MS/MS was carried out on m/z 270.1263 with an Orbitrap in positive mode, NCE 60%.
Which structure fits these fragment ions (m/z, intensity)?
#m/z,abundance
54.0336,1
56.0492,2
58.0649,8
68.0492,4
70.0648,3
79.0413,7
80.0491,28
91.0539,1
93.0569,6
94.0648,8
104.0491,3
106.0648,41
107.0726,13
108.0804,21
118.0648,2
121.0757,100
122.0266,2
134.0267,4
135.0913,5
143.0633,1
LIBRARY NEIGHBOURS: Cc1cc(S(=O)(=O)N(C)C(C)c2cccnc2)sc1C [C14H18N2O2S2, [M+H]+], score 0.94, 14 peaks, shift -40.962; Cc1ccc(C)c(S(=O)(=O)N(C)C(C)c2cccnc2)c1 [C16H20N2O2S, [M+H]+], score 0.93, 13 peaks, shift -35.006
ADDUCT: [M+H]+
FORMULA: C12H19N3O2S
GROUPS: sulfonamide; pyridine; pyrrolidine
SMILES: CC(c1cccnc1)N(C)S(=O)(=O)N1CCCC1
